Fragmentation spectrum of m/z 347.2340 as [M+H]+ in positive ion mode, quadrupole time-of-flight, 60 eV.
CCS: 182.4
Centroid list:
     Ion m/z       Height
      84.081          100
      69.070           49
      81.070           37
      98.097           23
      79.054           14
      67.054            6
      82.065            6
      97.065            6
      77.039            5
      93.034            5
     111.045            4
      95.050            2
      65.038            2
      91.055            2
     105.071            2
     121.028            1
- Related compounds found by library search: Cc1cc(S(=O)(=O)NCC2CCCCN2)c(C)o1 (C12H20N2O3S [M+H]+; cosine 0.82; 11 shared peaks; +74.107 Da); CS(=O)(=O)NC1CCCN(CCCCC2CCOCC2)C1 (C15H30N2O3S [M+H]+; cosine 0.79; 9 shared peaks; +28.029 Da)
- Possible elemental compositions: C17H31FN2O4 (-0.2 ppm), C18H35O4P (-1.7 ppm), C20H30N2O3 (+3.1 ppm), C10H28F2N8O3 (+4.3 ppm), C25H30O (-8.5 ppm); 19 CHNOPSFCl formulas within 10 ppm
- Chemical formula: C20H30N2O3
- Which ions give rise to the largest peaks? 98.097 C6H12N+; 97.065 C6H9O+; 84.081 C5H10N+; 82.065 C5H8N+; 81.070 C6H9+; 79.054 C6H7+; 69.070 C5H9+; 67.054 C5H7+
- Which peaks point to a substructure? 84.081 = tetrahydropyridinium (piperidine type), 77.039 = phenyl
- Functional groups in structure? amide, primary amine, benzene ring, piperidine
- Structural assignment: CCOc1ccccc1OC1CCN(C(=O)C2(CN)CCCC2)CC1
- Which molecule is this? 1-{1-[4-(2-ethoxyphenoxy)piperidine-1-carbonyl]cyclopentyl}methanamine
